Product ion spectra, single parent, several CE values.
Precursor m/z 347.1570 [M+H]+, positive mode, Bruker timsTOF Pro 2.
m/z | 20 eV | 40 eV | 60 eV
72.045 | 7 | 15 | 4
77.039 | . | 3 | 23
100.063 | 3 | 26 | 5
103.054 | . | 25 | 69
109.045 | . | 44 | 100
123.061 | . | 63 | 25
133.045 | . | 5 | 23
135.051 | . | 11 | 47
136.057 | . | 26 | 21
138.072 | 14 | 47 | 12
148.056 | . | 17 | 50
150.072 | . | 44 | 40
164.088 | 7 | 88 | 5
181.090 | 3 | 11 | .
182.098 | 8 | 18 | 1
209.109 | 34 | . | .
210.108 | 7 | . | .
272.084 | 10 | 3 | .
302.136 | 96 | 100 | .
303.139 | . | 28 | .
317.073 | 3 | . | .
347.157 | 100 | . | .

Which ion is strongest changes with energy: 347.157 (C19H21F2N2O2+) at the low end, 109.045 (C7H6F+) at the high end.
{"fragments": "302.136 C18H18F2NO+, 181.090 C10H12FNO+, 150.072 C9H9FN+, 138.072 C8H9FN+, 133.045 C9H6F+, 123.061 C8H8F+, 109.045 C7H6F+, 103.054 C8H7+", "formula": "C19H20F2N2O2", "name": "3-(4-fluorophenyl)-2-[2-(3-fluorophenyl)morpholin-4-yl]propanamide", "smiles": "NC(=O)C(Cc1ccc(F)cc1)N1CCOC(c2cccc(F)c2)C1"}
